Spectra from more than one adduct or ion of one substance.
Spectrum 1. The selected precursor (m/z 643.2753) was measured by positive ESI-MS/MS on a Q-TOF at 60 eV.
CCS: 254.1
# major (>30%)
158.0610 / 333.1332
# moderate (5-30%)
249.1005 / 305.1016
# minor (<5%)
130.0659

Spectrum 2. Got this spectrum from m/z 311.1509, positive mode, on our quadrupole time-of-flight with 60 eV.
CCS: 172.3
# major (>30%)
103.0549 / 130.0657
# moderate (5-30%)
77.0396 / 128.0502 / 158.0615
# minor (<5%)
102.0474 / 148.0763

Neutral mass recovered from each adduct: 310.1430 from 643.2753 as [2M+Na]+; 310.1436 from 311.1509 as [M+H]+.
1. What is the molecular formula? C17H18N4O2
2. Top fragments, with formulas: from the [M+H]+ precursor, 158.0615 C10H8NO+; 130.0657 C9H8N+; 128.0502 C9H6N+; 77.0396 C6H5+
3. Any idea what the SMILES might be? c1ccc2c(ccn2C)c1C(=O)NC1(c2noc(C)n2)CCC1
